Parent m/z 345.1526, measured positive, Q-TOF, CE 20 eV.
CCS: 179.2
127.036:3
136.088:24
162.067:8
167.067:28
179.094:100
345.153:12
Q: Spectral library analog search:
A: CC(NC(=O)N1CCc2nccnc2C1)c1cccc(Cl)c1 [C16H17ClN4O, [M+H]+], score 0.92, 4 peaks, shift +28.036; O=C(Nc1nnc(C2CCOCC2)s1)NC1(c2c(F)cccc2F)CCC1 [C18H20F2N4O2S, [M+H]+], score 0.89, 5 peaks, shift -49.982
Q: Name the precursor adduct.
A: [M+H]+
Q: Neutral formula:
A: C18H18F2N4O
Q: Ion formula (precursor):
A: C18H19F2N4O+
Q: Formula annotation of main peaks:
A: 179.094 C8H11N4O+, 167.067 C10H9F2+, 162.067 C8H8N3O+
Q: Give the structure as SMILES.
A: O=C(Nc1ccc(C2CC2)nn1)NC1(c2c(F)cccc2F)CCC1
